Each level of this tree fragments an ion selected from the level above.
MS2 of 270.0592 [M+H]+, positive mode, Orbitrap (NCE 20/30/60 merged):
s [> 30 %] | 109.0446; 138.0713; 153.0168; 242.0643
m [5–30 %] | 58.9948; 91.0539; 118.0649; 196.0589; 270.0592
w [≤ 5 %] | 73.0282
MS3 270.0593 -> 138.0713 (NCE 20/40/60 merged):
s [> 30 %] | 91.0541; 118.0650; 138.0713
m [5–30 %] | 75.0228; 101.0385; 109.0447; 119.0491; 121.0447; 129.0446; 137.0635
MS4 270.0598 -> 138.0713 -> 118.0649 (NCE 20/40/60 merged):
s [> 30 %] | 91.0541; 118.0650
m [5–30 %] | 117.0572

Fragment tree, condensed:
C12H13FNO3S+ -(C4H4O3S)-> C8H9FN+ -(FH)-> C8H8N+
Formula: C12H12FNO3S
Smiles: O=C1NC(C(=O)O)CSC1Cc1ccc(F)cc1
